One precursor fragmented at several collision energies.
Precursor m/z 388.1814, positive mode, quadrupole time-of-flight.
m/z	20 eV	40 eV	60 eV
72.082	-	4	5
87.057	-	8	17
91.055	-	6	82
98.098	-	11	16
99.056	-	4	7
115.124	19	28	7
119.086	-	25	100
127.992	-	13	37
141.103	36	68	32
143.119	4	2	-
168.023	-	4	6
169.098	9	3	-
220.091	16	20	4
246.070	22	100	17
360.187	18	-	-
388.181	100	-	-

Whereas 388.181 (C19H26N5O2S+) is the most intense fragment under gentle conditions, 119.086 (C9H11+) prevails under harsh ones.
ADDUCT: [M+H]+
FRAGMENTS: 360.187 C18H26N5OS+; 246.070 C12H12N3OS+; 220.091 C11H14N3S+; 141.103 C7H13N2O+; 127.992 C3H2N3OS+; 119.086 C9H11+; 115.124 C6H15N2+; 98.098 C6H12N+
FORMULA: C19H25N5O2S
SMILES: CC(C)C1C(=O)NCCN1C(=O)Nc1nnc(C(C)(C)c2ccccc2)s1
